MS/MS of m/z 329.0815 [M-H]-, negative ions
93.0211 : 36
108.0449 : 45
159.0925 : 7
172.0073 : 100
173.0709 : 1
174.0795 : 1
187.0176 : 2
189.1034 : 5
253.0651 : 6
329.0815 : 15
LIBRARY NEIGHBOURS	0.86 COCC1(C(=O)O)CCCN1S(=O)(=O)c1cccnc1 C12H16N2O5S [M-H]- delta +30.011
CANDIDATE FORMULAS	C8H17Cl2FN8O (+0.4 ppm), C13H18N2O6S (+0.7 ppm), C9H17F3N6S2 (-6.2 ppm), C9H11F5N6O2 (+7.3 ppm), C13H18F4O3S (-7.6 ppm); 83 CHNOPSFCl formulas within 10 ppm
FORMULA	C13H18N2O6S
SMILES	c1ncc(OC)cc1S(=O)(=O)N1CCCC1(COC)C(=O)O
INSTRUMENT	Bruker timsTOF Pro 2
COLLISION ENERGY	20/40/60 eV combined
CCS	166.6
